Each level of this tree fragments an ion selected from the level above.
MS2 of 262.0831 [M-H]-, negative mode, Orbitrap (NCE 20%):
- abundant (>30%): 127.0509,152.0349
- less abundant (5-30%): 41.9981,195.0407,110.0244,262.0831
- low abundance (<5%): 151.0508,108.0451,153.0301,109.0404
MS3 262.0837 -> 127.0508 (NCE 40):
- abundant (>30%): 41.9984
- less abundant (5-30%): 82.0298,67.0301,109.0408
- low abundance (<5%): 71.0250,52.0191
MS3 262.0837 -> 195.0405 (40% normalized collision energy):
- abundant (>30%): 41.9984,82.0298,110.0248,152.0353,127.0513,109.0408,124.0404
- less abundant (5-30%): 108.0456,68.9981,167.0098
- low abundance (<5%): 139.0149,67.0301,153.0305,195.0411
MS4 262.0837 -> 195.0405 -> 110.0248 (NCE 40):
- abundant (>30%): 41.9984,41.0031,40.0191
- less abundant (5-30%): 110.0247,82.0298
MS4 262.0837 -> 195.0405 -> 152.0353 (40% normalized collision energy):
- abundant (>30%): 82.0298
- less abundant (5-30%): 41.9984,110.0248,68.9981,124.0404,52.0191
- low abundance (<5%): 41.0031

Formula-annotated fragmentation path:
C12H12N3O4- -(C7H5NO2)-> C5H7N2O2-
1. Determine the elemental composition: C12H13N3O4
2. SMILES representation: O=C1CCC(NC(=O)c2conc2C2CC2)C(=O)N1
3. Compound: 3-cyclopropyl-N-(2,6-dioxopiperidin-3-yl)-1,2-oxazole-4-carboxamide
